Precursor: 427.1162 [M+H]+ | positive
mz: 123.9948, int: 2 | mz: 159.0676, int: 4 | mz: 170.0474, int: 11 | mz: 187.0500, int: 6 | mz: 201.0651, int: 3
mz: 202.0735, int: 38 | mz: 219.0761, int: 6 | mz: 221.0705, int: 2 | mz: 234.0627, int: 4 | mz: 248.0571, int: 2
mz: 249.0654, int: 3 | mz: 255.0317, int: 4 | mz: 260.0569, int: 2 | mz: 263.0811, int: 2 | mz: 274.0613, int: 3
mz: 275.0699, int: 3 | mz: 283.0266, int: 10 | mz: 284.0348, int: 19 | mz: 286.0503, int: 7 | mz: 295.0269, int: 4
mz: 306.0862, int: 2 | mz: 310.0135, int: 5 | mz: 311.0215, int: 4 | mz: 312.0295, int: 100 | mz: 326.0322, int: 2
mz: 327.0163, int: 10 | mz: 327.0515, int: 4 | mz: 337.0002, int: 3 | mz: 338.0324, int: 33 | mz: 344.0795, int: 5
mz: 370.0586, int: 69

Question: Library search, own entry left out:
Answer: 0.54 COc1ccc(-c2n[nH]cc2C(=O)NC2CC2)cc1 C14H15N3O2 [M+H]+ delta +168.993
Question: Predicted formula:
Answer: C21H19ClN4O4
Question: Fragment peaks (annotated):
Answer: 370.0586 C18H13ClN3O4+; 338.0324 C17H9ClN3O3+; 283.0266 C15H8ClN2O2+
Question: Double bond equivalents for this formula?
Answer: 14
Question: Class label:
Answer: Quinolines and derivatives / Quinoline carboxamides
Question: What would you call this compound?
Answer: Lenvatinib
Question: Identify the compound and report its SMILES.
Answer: COc1cc2nccc(Oc3ccc(NC(=O)NC4CC4)c(Cl)c3)c2cc1C(N)=O
Question: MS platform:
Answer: Orbitrap ID-X
Question: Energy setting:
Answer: NCE 60
